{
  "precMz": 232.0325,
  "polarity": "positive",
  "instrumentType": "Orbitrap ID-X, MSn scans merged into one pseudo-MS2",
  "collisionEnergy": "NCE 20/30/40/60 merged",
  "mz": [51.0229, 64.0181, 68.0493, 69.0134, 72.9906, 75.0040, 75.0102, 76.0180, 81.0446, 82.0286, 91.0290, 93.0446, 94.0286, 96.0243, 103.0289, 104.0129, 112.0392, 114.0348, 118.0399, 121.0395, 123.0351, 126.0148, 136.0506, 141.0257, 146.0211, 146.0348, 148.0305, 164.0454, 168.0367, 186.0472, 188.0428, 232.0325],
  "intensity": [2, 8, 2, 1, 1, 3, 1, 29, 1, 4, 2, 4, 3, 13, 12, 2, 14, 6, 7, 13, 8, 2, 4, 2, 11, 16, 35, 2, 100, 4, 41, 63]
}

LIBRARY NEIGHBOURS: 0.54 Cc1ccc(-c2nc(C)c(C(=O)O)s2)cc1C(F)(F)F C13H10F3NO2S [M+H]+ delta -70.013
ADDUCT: [M+H]+
FORMULA: C8H4F3N3O2
NEUTRAL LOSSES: CO2 (carbon dioxide) to 188.0428
SMILES: n1nc2c(C(F)(F)F)cccn2c1C(=O)O
